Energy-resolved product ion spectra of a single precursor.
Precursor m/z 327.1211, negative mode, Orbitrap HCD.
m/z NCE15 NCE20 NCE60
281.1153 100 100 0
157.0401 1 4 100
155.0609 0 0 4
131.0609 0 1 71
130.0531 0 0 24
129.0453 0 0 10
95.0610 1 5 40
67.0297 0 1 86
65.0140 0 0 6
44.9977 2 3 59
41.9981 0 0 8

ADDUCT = [M+HCOO]-
FRAGMENTS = 281.1153 C14H13N6O-, 129.0453 C8H5N2-, 95.0610 C5H7N2-, 67.0297 C3H3N2-
FORMULA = C14H14N6O
SMILES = N(C(=O)c1cnn(CC)c1)c1ccc(-n2ccnn2)cc1
